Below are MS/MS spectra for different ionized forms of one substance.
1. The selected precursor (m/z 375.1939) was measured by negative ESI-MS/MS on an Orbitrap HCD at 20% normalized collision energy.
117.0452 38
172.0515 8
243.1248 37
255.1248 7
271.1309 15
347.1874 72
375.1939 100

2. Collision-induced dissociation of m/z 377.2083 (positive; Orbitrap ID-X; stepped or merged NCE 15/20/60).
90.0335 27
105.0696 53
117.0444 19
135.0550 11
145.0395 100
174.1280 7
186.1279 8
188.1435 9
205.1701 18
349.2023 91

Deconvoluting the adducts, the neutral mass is 376.2012 from 375.1939 as [M-H]-, 376.2010 from 377.2083 as [M+H]+.
Formula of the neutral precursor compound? C21H24N6O
Determine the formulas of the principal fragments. from the [M+H]+ precursor, 205.1701 C13H21N2+; 188.1435 C13H18N+; 186.1279 C13H16N+; 105.0696 C8H9+; 90.0335 C6H4N+
Structure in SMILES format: O=C(NCC1CCN(CCc2ccccc2)C1)c1ccc(-n2cnnn2)cc1
